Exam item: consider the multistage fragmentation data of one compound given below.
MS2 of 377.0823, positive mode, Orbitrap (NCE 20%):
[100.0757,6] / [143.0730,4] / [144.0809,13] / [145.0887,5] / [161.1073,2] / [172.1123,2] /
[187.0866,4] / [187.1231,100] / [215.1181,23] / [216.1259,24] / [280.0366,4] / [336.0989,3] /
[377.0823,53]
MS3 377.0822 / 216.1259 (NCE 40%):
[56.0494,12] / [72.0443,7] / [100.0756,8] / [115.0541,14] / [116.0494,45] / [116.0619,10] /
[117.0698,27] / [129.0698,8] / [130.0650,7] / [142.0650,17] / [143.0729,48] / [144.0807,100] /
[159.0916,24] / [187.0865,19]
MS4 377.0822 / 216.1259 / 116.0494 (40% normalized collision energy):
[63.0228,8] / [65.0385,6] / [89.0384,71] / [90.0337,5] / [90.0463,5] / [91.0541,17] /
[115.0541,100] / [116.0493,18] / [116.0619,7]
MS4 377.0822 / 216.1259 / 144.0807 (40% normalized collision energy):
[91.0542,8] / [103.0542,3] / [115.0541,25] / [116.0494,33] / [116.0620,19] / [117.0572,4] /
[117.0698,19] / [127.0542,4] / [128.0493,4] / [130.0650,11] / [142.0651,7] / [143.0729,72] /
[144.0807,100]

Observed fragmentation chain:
C19H19Cl2N2O2+, minus C6H3Cl2O gives C13H16N2O+, minus C5H10NO gives C8H6N+
C19H19Cl2N2O2+, minus C6H3Cl2O gives C13H16N2O+, minus C3H6NO gives C10H10N+
Precursor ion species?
[M+H]+
Composition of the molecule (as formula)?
C19H18Cl2N2O2
SMILES:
CC(Oc1ccc(Cl)cc1Cl)C(=O)NN=C1CCCc2ccccc21
